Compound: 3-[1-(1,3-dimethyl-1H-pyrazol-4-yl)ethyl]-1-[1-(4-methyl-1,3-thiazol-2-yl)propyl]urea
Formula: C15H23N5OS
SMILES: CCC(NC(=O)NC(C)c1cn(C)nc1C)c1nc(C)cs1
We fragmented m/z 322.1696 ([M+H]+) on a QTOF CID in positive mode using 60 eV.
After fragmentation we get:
m/e RA label
67.0436 4 C4H5N+
73.0113 9
82.0654 9
91.0412 3 C6H5N+
96.0822 4
97.0783 6
107.0577 3
108.0609 4
112.0207 10 C5H6NS+
112.0243 4
123.0920 100 C7H11N2+
140.0538 32 C7H10NS+
CCS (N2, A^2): 174.3
